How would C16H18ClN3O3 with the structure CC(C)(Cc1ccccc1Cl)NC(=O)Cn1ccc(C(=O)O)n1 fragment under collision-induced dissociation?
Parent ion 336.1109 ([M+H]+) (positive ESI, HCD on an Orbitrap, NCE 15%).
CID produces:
large (> 30 %): [170.056 [C6H8N3O3+]]
medium (5–30 %): [125.015 [C7H6Cl+]	167.062 [C10H12Cl+]	152.046 [C6H6N3O2+]]
